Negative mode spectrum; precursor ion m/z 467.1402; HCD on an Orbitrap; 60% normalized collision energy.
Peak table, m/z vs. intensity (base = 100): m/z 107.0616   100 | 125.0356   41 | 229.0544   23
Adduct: [M+Cl]-
Candidate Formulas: C23H21FN6O2 (-0.5 ppm), C20H30FO7P (-1.2 ppm), C18H22ClFN10 (+1.5 ppm); 93 CHNOPSFCl formulas within 5 ppm
Formula: C23H21FN6O2
Fragments: 107.0616 C6H7N2-
Smiles: Cc1cccc(NC(=O)C2CCCN(c3ncnc4onc(-c5ccc(F)cc5)c34)C2)n1
Name: 1-[3-(4-fluorophenyl)-[1,2]oxazolo[5,4-d]pyrimidin-4-yl]-N-(6-methylpyridin-2-yl)piperidine-3-carboxamide
